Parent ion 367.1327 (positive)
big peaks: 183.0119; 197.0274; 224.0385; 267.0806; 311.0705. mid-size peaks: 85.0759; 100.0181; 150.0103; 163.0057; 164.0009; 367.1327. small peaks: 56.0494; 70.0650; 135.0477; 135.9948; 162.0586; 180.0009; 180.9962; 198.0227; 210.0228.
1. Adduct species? [M+H]+
2. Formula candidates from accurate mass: C12H21Cl2FN8 (+1.1 ppm), C17H20ClFN4O2 (-1.3 ppm), C14H21ClF2N4O3 (-4.4 ppm); 56 CHNOPSFCl formulas within 5 ppm
3. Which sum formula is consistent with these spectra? C17H20ClFN4O2
4. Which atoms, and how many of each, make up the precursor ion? C17H21ClFN4O2+
5. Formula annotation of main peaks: 311.0705 C13H13ClFN4O2+, 267.0806 C12H13ClFN4+, 224.0385 C10H8ClFN3+, 198.0227 C8H6ClFN3+, 183.0119 C8H5ClFN2+, 163.0057 C8H4ClN2+, 85.0759 C4H9N2+, 56.0494 C3H6N+
6. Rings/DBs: 9
7. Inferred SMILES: CC(C)(C)OC(=O)N1CCN(c2ncnc3c(F)cc(Cl)cc23)CC1
8. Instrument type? Orbitrap ID-X, MSn scans merged into one pseudo-MS2
9. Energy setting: merged NCE 20/30/40/60
